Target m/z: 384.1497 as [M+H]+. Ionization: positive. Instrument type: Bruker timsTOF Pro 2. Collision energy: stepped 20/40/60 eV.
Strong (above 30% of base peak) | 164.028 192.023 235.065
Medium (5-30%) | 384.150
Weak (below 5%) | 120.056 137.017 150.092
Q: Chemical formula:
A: C19H21N5O2S
Q: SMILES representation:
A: COc1ccccc1C1CNCCN1C(=O)c1cnc(-c2cnn(C)c2)s1
